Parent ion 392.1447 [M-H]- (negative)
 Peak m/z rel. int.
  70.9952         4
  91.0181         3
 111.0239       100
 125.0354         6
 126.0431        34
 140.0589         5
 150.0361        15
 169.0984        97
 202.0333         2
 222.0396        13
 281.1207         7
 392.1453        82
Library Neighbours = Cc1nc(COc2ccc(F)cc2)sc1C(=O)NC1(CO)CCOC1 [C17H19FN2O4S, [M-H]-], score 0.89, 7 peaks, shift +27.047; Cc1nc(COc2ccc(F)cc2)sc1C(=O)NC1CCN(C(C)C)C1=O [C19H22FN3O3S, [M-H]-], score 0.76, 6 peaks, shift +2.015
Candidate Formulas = C19H24FN3O3S (-0.7 ppm), C16H28ClF4NOS (+0.9 ppm), C12H28ClN3O9 (+1.4 ppm), C12H24F4N5O3P (-8.4 ppm); 118 CHNOPSFCl formulas within 10 ppm
Formula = C19H24FN3O3S
Fragments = 222.0396 C11H9FNOS-, 169.0984 C8H13N2O2-, 140.0589 C6H8N2O2-, 126.0431 C5H6N2O2-, 125.0354 C5H5N2O2-
Groups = amide, benzene ring, thiazole, aryl fluoride
Smiles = CCC(NC(=O)c1sc(COc2ccc(F)cc2)nc1C)(C(N)=O)C(C)C
Instrument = Bruker timsTOF Pro 2
Collision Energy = 20/40/60 eV combined
Ccs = 198.8
